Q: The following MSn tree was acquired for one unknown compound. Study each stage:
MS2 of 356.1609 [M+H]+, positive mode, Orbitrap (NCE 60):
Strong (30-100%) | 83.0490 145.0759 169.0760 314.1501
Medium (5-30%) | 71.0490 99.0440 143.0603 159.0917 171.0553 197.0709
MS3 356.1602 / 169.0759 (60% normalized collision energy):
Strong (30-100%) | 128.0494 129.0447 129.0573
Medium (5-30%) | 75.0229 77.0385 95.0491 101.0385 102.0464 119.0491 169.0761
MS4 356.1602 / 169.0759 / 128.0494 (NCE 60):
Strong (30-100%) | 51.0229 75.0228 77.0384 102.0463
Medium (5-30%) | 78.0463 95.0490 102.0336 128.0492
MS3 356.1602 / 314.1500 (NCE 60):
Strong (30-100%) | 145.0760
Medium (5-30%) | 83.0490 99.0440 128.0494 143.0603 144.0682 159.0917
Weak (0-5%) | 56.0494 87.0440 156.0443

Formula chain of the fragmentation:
C19H22N3O4+, minus C8H13NO4 gives C11H9N2+, minus C2H3N gives C9H6N+
C19H22N3O4+, minus C2H2O gives C17H20N3O3+
Molecular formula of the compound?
C19H21N3O4
What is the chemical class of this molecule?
Organoheterocyclic compounds > Quinolines and derivatives
Structure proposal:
CC(=O)Nc1cccc2c(C(=O)N3CCC4(CC3)OCCO4)ccnc12
Chemical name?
N-(4-{1,4-DIOXA-8-AZASPIRO[4.5]DECANE-8-CARBONYL}QUINOLIN-8-YL)ACETAMIDE
